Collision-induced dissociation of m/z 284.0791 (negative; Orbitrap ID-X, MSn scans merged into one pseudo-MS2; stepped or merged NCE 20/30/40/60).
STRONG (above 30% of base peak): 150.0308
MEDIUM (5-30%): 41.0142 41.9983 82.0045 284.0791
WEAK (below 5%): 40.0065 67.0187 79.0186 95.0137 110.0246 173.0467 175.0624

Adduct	[M-H]-
Neutral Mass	285.0862
Formula	C13H11N5O3
Precursor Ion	C13H10N5O3-
Diagnostic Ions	41.9983 = cyanate
Groups	urea; pyridine; furan
Smiles	C(NC(=O)Nc1nnc(-c2ccco2)o1)c1ccccn1
